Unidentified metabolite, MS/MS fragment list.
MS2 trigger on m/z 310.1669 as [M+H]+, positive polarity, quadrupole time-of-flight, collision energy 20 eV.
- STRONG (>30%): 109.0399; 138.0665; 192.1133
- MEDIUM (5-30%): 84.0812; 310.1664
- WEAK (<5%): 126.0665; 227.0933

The [M+H]+ assignment implies a neutral mass of 310.1669 - 1.0073 = 309.1596 Da.
At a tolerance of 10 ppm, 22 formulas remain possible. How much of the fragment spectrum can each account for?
C14H20FN5O2 -1.6 ppm, 99%
C17H19N5O +2.1 ppm, 100%
C15H24N3O2P -3.2 ppm, 99%
C16H24ClN3O -3.8 ppm, 99%
Candidate C17H19N5O preferred (+2.1 ppm, RDBE 11); candidates such as C14H20FN5O2 achieve the same coverage only with more heteroatom kinds.
Annotated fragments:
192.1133 C10H14N3O+, loss of C7H6N2
138.0665 C6H8N3O+, loss of C11H12N2
126.0665 C5H8N3O+, loss of C12H12N2
109.0399 C5H5N2O+, loss of C12H15N3
84.0812 C5H10N+, loss of C12H10N4O; tetrahydropyridinium (piperidine type)
Product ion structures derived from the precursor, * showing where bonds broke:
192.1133 *C1CCN(C(=O)c2ccn(C)n2)CC1
126.0665 *N(*)C(=O)c1ccn(C)n1
109.0399 *C(=O)c1ccn(C)n1
84.0812 *C1CCN(*)CC1
The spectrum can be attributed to 2-{[1-(1-methyl-1H-pyrazole-3-carbonyl)piperidin-4-yl]amino}benzonitrile, C17H19N5O, Cn1ccc(C(=O)N2CCC(Nc3ccccc3C#N)CC2)n1.
Some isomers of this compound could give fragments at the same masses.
